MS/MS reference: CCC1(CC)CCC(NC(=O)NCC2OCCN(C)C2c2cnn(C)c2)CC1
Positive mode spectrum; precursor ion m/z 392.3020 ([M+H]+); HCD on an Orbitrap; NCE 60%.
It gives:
Short (≤ 5 %): [42.0337 [C2H4N+] 86.0599 [C4H8NO+] 94.0648 [C6H8N+] 121.0755 [C7H9N2+] 133.0758 [C8H9N2+] 148.0865 [C8H10N3+] 151.0863 [C8H11N2O+] 151.1099 [C8H13N3+] 194.1283 [C10H16N3O+]]
Medium (5–30 %): [56.0492 [C3H6N+] 112.0753 [C6H10NO+] 123.0913 [C7H11N2+] 135.0915 [C8H11N2+] 137.0706 [C7H9N2O+] 137.0944 [C7H11N3+] 182.1285 [C9H16N3O+]]
Tall (> 30 %): [58.0649 [C3H8N+] 95.0600 [C5H7N2+] 109.0756 [C6H9N2+] 125.0706 [C6H9N2O+]]
